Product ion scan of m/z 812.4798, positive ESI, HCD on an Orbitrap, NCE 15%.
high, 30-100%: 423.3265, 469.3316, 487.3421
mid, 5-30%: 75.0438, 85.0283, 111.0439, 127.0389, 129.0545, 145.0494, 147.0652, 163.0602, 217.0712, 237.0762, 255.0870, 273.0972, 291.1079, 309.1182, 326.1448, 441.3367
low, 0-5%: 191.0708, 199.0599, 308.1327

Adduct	[M+NH4]+
Neutral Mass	794.4453
Formula	C42H66O14
Class	Lipids and lipid-like molecules > Prenol lipids > Terpene glycosides
Np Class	Terpenoids > Triterpenoids
Smiles	CC1CCC2(C(=O)O)CCC3(C(=O)O)C(=CCC4C5(C)CCC(OC6OC(C)C(O)C(OC7OC(CO)C(O)C(O)C7O)C6O)C(C)(C)C5CCC43C)C2C1C
Name	Quinovic acid glycoside 2
Main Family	Rubiaceae
